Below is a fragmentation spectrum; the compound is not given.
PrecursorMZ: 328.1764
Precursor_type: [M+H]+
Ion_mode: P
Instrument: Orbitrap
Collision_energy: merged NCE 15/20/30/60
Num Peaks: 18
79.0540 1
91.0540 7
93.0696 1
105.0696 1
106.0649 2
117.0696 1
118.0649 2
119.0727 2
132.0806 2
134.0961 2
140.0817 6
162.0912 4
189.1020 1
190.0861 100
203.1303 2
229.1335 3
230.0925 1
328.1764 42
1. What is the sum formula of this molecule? C17H21N5O2
2. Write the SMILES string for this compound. O=C(c1ccc(N2CCOCC2)cc1)N1CC(Cn2ccnn2)C1
